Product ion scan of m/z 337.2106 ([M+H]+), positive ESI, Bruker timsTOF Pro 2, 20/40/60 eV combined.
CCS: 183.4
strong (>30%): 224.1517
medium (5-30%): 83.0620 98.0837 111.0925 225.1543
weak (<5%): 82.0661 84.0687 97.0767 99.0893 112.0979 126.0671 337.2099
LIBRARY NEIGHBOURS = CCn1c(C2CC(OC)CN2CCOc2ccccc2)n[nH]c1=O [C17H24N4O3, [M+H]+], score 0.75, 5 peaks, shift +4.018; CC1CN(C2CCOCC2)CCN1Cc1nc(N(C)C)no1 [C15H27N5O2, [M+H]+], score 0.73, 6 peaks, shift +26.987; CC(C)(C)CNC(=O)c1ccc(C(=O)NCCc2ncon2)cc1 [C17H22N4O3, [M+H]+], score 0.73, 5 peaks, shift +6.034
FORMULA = C14H24N8O2
PRECURSOR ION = C14H25N8O2+
RDBE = 7
GROUPS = tertiary amine, piperazine
SMILES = CN(C)c1noc(CN2CCN(Cc3nc(N(C)C)no3)CC2)n1
